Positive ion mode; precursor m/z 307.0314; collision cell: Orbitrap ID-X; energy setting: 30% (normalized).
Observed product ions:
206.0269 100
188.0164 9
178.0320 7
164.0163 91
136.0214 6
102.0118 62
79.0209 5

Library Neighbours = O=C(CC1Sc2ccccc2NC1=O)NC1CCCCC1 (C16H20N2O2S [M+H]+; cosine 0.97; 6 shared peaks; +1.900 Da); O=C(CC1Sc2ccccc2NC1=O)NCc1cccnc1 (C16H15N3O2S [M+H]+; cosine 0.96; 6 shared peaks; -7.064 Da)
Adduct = [M+H]+
Formula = C12H10N4O2S2
Fragments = 206.0269 C10H8NO2S+, 188.0164 C10H6NOS+, 178.0320 C9H8NOS+, 164.0163 C8H6NOS+, 136.0214 C7H6NS+, 102.0118 C2H4N3S+
Smiles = O=C(CC1Sc2ccccc2NC1=O)Nc1nncs1
Name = 2-(3-oxo-3,4-dihydro-2H-1,4-benzothiazin-2-yl)-N-(1,3,4-thiadiazol-2-yl)acetamide
